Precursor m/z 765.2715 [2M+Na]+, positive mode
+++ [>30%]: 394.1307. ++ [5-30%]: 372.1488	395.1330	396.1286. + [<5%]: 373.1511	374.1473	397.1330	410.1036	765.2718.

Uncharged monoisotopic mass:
371.1403
Elemental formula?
C17H25NO6S
Which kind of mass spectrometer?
Bruker timsTOF Pro 2
Which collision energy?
20 eV
CCS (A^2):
279.6
